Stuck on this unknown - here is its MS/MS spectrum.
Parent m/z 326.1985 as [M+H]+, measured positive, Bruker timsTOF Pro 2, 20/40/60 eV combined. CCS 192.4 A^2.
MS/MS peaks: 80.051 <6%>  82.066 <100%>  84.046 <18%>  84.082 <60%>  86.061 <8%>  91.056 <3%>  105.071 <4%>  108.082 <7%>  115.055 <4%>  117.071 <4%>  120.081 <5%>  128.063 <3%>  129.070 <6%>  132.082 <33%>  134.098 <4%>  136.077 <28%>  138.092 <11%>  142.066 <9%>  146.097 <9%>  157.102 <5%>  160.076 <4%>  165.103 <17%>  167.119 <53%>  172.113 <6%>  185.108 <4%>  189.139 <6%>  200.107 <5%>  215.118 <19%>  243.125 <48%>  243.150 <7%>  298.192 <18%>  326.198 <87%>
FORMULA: C18H23N5O
SMILES: Cc1c(C(=O)N2CCc3ccccc3C2)nnn1C1CCNCC1
